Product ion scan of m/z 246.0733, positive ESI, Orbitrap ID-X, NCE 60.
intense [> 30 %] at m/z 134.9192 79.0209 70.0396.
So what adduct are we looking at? [M+Na]+. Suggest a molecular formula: C11H13NO4.
